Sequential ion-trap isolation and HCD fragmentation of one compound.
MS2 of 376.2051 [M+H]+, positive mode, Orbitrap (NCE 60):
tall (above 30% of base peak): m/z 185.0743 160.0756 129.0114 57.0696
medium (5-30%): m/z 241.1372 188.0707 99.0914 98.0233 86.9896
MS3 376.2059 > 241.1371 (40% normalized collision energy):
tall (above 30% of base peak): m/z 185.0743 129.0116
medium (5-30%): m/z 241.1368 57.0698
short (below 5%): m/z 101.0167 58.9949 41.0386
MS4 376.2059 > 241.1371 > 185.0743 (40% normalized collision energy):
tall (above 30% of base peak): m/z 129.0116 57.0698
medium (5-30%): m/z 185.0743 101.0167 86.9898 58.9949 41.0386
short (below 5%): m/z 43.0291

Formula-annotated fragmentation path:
C20H30N3O2S+ -(C8H9NO)-> C12H21N2OS+ -(C4H8)-> C8H13N2OS+
- Composition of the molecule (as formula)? C20H29N3O2S
- Elucidated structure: C(C(=O)Nc1cccc(C)c1)C1SC(=NCCCC)N(CCCC)C1=O
- Name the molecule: 2-[3-butyl-2-(butylimino)-4-oxo-1,3-thiazolidin-5-yl]-N-(3-methylphenyl)acetamide
